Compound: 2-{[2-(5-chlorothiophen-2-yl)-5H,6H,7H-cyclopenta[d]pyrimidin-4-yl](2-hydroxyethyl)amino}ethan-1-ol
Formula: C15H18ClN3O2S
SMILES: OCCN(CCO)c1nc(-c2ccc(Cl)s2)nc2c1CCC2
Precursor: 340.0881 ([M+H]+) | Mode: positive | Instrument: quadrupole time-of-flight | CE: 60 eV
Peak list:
80.0504; 11
107.0613; 16
109.0764; 35
110.0606; 51
121.0766; 15 <C7H9N2+>
143.9671; 27
235.0093; 49 <C11H8ClN2S+>
250.0285; 16
251.0399; 18
264.0359; 100 <C12H11ClN3S+>
278.0513; 15 <C13H13ClN3S+>
